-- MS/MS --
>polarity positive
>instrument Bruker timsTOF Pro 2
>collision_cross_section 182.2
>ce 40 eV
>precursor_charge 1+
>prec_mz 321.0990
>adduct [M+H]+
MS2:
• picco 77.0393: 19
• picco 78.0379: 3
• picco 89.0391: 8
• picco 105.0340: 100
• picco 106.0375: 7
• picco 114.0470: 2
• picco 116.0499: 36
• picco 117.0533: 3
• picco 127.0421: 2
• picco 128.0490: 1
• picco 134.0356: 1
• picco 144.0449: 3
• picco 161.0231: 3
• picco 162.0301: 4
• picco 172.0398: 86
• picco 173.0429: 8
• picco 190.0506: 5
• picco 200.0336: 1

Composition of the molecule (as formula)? C17H12N4O3
Top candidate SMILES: COc1ncccc1-c1noc(-c2cc(-c3ccccc3)on2)n1
Proper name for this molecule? 2-methoxy-3-[5-(5-phenyl-1,2-oxazol-3-yl)-1,2,4-oxadiazol-3-yl]pyridine
